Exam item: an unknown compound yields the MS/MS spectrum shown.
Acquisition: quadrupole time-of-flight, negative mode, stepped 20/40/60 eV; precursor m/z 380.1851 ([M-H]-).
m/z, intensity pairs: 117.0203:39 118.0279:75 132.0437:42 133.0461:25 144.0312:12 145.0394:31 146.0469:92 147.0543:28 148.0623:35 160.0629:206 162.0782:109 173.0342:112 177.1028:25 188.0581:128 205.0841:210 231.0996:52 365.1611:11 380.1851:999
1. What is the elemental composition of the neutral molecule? C19H23N7O2
2. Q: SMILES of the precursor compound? COc1ccccc1N1CCC(NC(=O)CN(C)c2ncnc3nc[nH]c23)C1
3. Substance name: N-[1-(2-methoxyphenyl)pyrrolidin-3-yl]-2-[methyl(7H-purin-6-yl)amino]acetamide
